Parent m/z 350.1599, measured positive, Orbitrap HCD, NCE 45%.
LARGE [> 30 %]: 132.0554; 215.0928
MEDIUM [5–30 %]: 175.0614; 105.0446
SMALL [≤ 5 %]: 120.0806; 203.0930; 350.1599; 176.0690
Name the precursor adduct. [M+H]+
Formula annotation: C19H19N5O2
Tentative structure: Cc1ccccc1NC(=O)Cn1nc(-c2cccnc2)n(C2CC2)c1=O
